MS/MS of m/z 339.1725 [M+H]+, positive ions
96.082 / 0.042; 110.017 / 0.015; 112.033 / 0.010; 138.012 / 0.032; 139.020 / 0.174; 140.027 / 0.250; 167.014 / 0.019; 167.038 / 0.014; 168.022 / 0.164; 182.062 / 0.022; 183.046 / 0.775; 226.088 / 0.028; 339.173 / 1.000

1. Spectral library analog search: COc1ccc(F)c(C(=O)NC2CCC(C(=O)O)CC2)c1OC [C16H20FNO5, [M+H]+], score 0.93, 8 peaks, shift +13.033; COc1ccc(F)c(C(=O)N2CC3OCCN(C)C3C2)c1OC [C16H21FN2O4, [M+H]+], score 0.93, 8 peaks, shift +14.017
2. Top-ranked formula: C17H23FN2O4
3. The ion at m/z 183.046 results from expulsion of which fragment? C8H16N2O
4. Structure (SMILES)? COc1ccc(F)c(C(=O)N2CCOC3CCN(C)CC32)c1OC
5. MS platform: Bruker timsTOF Pro 2
6. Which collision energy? stepped 20/40/60 eV
7. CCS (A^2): 181.0
